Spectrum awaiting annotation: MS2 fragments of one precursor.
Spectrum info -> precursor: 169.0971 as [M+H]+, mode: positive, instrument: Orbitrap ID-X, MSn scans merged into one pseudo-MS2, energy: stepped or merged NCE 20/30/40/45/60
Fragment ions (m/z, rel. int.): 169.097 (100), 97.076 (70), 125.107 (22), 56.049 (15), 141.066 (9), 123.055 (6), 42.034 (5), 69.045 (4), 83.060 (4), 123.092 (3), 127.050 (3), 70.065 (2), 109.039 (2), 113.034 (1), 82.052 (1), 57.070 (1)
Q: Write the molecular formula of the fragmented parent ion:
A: C8H13N2O2+
Q: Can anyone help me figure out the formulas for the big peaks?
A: 141.066 C6H9N2O2+; 125.107 C7H13N2+; 97.076 C5H9N2+
Q: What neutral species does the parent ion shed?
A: C2H4 (ethylene) to 141.066; CO2 (carbon dioxide) to 125.107
Q: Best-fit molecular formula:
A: C8H12N2O2
Q: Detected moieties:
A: carboxylic acid; pyrazole
Q: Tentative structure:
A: CCn1nc(C)c(C(=O)O)c1C
